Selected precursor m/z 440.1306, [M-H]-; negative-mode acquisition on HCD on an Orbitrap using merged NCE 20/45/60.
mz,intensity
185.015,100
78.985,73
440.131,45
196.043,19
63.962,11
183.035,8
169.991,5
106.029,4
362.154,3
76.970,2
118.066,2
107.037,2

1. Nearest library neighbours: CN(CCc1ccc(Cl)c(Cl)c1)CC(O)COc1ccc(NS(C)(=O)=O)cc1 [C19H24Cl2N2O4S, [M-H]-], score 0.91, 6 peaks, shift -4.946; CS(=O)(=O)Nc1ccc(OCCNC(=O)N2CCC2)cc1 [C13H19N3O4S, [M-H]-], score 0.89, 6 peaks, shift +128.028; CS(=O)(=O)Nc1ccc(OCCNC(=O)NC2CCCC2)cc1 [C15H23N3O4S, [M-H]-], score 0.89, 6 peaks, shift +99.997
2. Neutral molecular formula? C19H27N3O5S2
3. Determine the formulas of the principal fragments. 362.154 C18H24N3O3S-; 196.043 C9H10NO2S-; 185.015 C7H7NO3S-; 183.035 C8H9NO2S-; 169.991 C6H4NO3S-; 106.029 C6H4NO-; 78.985 CH3O2S-; 63.962 O2S-
4. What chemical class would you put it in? Sulfanilides
5. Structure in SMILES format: CN(CCOc1ccc(NS(C)(=O)=O)cc1)CCc1ccc(NS(C)(=O)=O)cc1
6. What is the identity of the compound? Dofetilide
